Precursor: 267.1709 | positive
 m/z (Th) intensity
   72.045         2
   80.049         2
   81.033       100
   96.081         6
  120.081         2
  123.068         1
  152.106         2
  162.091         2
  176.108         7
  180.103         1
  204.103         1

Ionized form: [M+H]+. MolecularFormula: C14H22N2O3. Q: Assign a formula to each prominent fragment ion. 176.108 C11H14NO+; 96.081 C6H10N+; 81.033 C5H5O+. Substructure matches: amide, alcohol, tertiary amine, piperidine, furan. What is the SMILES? CN(C)C(=O)CC1(O)CCCN(Cc2ccco2)C1. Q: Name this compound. 2-{1-[(furan-2-yl)methyl]-3-hydroxypiperidin-3-yl}-N,N-dimethylacetamide. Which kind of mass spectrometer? Bruker timsTOF Pro 2. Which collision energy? 40 eV. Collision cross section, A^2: 159.8.
